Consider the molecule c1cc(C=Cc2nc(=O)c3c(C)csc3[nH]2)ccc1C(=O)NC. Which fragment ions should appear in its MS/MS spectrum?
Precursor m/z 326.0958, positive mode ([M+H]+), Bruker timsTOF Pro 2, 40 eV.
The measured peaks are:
112.022 4%
128.050 4% (C9H6N+)
130.066 5% (C9H8N+)
140.017 19%
156.045 10%
187.087 4%
206.084 2%
234.079 3%
239.064 5% (C14H11N2S+)
252.037 7% (C14H8N2OS+)
267.060 100% (C15H11N2OS+)
295.055 12% (C16H11N2O2S+)
Collision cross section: 185.6
